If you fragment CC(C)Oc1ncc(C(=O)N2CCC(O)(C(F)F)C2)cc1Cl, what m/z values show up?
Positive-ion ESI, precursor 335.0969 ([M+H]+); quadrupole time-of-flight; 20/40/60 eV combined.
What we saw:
S (30-100%):
155.986 293.051 [C11H12ClF2N2O3+] 335.097 [C14H18ClF2N2O3+]
M (5-30%):
72.985 120.063 [C5H8F2N+] 127.991 138.073 [C5H10F2NO+] 158.001
W (0-5%):
99.995 111.996 275.040 [C11H10ClF2N2O2+]
